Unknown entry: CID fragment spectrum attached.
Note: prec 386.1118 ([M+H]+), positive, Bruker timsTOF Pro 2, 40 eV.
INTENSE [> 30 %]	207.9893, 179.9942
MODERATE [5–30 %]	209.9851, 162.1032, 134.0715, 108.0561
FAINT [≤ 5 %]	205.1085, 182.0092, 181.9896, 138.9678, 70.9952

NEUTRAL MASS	385.1031
PRECURSOR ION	C18H20N5OS2+
FRAGMENTS	207.9893 C9H6NOS2+; 179.9942 C8H6NS2+; 162.1032 C9H12N3+
FORMULA	C18H19N5OS2
RDBE	12
GROUPS	amide, aniline nitrogen, piperidine, thiophene, thiazole, pyrimidine
SMILES	Cc1nc(-c2ccsc2)sc1C(=O)NC1CCCN(c2ncccn2)C1
